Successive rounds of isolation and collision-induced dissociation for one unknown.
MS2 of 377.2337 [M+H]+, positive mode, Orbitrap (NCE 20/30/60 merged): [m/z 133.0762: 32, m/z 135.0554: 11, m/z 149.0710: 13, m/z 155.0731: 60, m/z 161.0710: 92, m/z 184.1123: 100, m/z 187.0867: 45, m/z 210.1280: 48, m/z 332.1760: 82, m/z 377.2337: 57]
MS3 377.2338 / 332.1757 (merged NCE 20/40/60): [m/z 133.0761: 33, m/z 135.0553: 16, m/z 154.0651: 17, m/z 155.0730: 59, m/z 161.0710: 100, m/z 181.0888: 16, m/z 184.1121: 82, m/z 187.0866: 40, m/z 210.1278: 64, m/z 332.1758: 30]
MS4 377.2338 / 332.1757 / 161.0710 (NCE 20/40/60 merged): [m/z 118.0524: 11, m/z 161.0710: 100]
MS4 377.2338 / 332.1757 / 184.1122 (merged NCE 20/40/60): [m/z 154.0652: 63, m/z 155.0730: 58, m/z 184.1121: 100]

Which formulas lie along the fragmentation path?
C23H29N4O+, minus C2H7N gives C21H22N3O+, minus C12H13N gives C9H9N2O+
C23H29N4O+, minus C2H7N gives C21H22N3O+, minus C8H8N2O gives C13H14N+
Formula	C23H28N4O
Smiles	c1ccc(C(=O)N(C)C)c(N2CCC(c3c[nH]c4c(CC)cccc34)CC2)n1
